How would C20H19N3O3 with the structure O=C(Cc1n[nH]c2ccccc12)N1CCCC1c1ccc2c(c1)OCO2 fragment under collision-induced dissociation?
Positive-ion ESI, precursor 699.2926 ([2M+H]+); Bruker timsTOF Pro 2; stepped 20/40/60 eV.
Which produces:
70.0653 50 "C4H8N+"
117.0702 77 "C9H9+"
131.0609 28 "C8H7N2+"
145.0651 37 "C10H9O+"
159.0559 55 "C9H7N2O+"
175.0762 172 "C11H11O2+"
192.1023 46 "C11H14NO2+"
228.1131 71 "C13H14N3O+"
350.1500 1000 "C20H20N3O3+"
